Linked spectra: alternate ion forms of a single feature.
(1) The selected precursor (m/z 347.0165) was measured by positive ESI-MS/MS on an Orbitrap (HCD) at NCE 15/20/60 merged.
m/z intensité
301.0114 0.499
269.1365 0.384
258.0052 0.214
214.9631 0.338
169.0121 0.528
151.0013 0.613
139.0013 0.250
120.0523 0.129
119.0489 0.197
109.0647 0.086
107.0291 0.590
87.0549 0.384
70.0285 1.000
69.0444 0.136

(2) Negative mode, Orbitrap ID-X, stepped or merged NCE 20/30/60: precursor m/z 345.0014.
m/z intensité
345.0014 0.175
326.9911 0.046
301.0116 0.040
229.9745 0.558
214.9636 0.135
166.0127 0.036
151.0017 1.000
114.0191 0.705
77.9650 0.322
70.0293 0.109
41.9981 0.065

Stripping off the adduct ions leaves 346.0092 from 347.0165 as [M+H]+; 346.0087 from 345.0014 as [M-H]-.
Formula	C12H11FN2O5S2
Fragments	from the [M+H]+ precursor, 301.0114 C11H10FN2O3S2+, 214.9631 C8H4FO2S2+, 151.0013 C8H4FS+, 87.0549 C3H7N2O+, 70.0285 C3H4NO+
Smiles	NC(=O)CC(NS(=O)(=O)c1cc2cc(F)ccc2s1)C(=O)O
